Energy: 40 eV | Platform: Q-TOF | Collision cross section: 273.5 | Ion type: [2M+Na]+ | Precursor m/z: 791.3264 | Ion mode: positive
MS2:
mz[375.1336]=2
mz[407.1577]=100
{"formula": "C21H24N2O5"}
